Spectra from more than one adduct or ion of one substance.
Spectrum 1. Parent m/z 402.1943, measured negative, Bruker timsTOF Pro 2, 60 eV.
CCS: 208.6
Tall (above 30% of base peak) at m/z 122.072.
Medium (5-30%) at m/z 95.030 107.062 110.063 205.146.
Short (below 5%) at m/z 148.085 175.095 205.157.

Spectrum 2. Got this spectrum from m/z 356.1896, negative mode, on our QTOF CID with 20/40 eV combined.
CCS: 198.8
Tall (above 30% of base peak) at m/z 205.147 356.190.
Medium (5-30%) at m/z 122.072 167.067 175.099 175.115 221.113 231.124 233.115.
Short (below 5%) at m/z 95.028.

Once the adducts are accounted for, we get 357.1961 from 402.1943 as [M+HCOO]-, 357.1969 from 356.1896 as [M-H]-.
formula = C19H24FN5O
fragments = from the [M-H]- precursor, 231.124 C12H15N4O-; 175.099 C9H11N4-; 122.072 C6H8N3-
smiles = Cc1cc(N2CCC(NC(=O)NCc3ccc(F)cc3)CC2)nc(C)n1
